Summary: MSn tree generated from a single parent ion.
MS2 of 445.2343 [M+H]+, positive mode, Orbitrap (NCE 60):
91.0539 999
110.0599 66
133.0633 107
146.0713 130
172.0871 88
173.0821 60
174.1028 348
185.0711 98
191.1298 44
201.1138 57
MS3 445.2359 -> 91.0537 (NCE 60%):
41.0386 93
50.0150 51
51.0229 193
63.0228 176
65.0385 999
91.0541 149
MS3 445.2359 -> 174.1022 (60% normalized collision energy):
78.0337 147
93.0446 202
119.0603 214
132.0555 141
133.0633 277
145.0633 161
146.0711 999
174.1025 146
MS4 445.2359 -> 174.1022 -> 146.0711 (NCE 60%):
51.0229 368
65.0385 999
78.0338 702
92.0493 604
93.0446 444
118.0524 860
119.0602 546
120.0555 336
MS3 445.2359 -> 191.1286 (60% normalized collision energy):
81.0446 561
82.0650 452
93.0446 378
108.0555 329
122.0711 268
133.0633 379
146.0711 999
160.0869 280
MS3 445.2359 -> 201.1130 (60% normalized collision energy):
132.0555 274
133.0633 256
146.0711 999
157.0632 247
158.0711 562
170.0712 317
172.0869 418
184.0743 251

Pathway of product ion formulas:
C25H29N6O2+ -(C18H22N6O2)-> C7H7+
C25H29N6O2+ -(C15H17N3O2)-> C10H12N3+ -(C2H4)-> C8H8N3+
C25H29N6O2+ -(C14H16N2O2)-> C11H13N4+
formula	C25H28N6O2
class	Piperidines
smiles	Cc1noc(C)c1CC(=O)N1CCCC2(C1)Nc1cccnc1N=C2NCc1ccccc1
